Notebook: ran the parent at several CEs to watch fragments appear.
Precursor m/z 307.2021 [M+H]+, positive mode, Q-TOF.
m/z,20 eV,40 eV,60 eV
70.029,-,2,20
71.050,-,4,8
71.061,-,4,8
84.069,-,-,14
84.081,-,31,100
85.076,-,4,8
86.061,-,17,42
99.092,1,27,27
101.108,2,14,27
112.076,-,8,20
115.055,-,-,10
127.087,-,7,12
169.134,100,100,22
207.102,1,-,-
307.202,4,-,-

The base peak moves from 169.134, C9H17N2O+, at the lowest energy to 84.081, C5H10N+, at the highest.
FRAGMENTS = 169.134 C9H17N2O+; 127.087 C6H11N2O+; 112.076 C6H10NO+; 101.108 C5H13N2+; 99.092 C5H11N2+; 86.061 C4H8NO+; 84.081 C5H10N+; 84.069 C4H8N2+
FORMULA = C17H26N2O3
SMILES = CCOc1ccccc1OCCCC(=O)N1CCNCC1C
